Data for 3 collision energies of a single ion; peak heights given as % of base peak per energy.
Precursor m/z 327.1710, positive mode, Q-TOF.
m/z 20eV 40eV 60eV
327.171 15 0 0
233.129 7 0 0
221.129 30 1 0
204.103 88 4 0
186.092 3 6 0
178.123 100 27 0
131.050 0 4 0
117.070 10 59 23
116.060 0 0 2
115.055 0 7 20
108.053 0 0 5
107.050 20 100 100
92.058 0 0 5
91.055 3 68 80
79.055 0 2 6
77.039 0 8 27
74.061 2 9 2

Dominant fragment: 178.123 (C11H16NO+) at low energy, 107.050 (C7H7O+) at high energy.
{"adduct": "[M+H]+", "fragments": "221.129 C12H17N2O2+; 204.103 C12H14NO2+; 178.123 C11H16NO+; 117.070 C9H9+; 115.055 C9H7+; 107.050 C7H7O+; 91.055 C7H7+; 77.039 C6H5+", "formula": "C19H22N2O3", "smiles": "O=C(NCc1ccc(O)cc1)N1CCOC(Cc2ccccc2)C1", "name": "2-benzyl-N-[(4-hydroxyphenyl)methyl]morpholine-4-carboxamide"}
